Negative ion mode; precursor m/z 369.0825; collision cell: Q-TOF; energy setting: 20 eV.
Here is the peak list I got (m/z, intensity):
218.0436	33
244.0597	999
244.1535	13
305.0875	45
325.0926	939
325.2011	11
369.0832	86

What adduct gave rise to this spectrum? [M-H]-
Elemental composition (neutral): C15H13F3N4O4
What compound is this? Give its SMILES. O=C(O)C1Cn2cnnc2CN1C(=O)c1ccc(OCC(F)(F)F)cc1
